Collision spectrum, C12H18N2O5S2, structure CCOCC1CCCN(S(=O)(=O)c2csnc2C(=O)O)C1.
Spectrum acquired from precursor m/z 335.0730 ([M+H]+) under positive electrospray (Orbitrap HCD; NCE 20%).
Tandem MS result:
DOMINANT (over 30%): m/z 245.0417 [C9H13N2O2S2+]	190.9946 [C5H7N2O2S2+]	97.0886 [C6H11N+]
INTERMEDIATE (5 to 30%): m/z 81.0698 [C6H9+]	96.0807 [C6H10N+]	271.0212 [C10H11N2O3S2+]	335.0735 [C12H19N2O5S2+]	289.0319 [C10H13N2O4S2+]	220.9689 [C5H5N2O4S2+]	291.0839 [C11H19N2O3S2+]
MINOR (up to 5%): m/z 176.9790 [C4H5N2O2S2+]	69.0699 [C5H9+]
